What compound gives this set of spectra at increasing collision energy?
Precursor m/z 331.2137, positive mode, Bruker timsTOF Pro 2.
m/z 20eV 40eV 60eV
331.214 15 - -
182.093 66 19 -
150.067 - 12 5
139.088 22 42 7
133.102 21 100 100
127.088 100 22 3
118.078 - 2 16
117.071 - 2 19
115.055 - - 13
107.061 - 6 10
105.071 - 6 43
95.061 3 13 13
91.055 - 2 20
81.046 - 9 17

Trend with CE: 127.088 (C6H11N2O+) dominant early, 133.102 (C10H13+) dominant late.
Adduct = [M+H]+
Formula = C18H26N4O2
Smiles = Cc1cc(C)cc(C)c1CNC(=O)NCc1cnn(CCOC)c1
